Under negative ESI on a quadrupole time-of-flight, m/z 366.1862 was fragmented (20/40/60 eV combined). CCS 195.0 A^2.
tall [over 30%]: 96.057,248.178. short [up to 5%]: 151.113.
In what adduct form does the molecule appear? [M-H]-. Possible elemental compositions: C18H29N3O3S (+1.4 ppm), C16H34NO4PS (-3.1 ppm), C14H28F2N5O2P (-3.8 ppm), C17H32Cl2FN3 (-6.1 ppm), C14H25N9OS (+8.7 ppm); 44 CHNOPSFCl formulas within 10 ppm. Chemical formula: C18H29N3O3S. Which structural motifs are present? amide, sulfone, pyrazole. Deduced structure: N(C(=O)CCCC1CCCCC1)c1cc(C)nn1C1CCS(=O)(=O)C1.
